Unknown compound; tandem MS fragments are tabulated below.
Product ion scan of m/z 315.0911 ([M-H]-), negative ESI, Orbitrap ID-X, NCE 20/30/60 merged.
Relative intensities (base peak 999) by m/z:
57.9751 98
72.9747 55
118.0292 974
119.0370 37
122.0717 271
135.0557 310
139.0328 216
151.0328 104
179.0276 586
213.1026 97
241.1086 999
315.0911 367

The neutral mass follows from [M-H]- as 315.0911 + 1.0073 = 316.0984 Da.
28 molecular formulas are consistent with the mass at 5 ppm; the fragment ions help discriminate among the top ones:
C10H17ClN8S -0.5 ppm, 48%
C10H16F4N4OS +0.9 ppm, 56%
C14H18ClFN2O3 -2.0 ppm, 59%
C15H16N4O2S -3.2 ppm, 100%
C7H18ClFN8OS -4.1 ppm, 63%
Most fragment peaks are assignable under C15H16N4O2S, so it is kept (-3.2 ppm, RDBE 10).
Product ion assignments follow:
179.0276 C8H7N2OS-, loss of C7H8N2O
151.0328 C7H7N2S-, loss of C8H8N2O2
139.0328 C6H7N2S-, loss of C9H8N2O2
135.0557 C7H7N2O-, loss of C8H8N2OS
118.0292 C7H4NO-, loss of C8H11N3OS
Q: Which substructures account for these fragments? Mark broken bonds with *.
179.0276 *C(=O)CSc1nc(C)cc(C)n1
151.0328 *CSc1nc(C)cc(C)n1
139.0328 *Sc1nc(C)cc(C)n1
135.0557 *NN=Cc1cccc(O)c1
Annotation: Cc1cc(C)nc(SCC(=O)NN=Cc2cccc(O)c2)n1, C15H16N4O2S
